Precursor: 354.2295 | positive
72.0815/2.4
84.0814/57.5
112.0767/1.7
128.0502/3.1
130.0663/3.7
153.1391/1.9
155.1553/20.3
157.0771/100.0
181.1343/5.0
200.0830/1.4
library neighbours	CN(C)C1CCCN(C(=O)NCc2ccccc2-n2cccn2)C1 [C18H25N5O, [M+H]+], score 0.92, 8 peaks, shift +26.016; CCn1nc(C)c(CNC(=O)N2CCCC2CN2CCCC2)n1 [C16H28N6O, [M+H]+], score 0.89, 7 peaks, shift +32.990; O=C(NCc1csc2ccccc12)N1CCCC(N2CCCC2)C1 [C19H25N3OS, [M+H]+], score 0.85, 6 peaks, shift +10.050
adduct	[M+H]+
candidate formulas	C17H36FNOS2 (0.0 ppm), C20H27N5O (+1.9 ppm), C16H35NO5S (-3.9 ppm), C17H33F2NO2S (+6.3 ppm), C14H32ClN5O3 (+8.1 ppm); 22 CHNOPSFCl formulas within 10 ppm
formula	C20H27N5O
smiles	O=C(NCc1cnn(-c2ccccc2)c1)N1CCCC1CN1CCCC1
instrument	Bruker timsTOF Pro 2
collision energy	40 eV
ccs	191.2
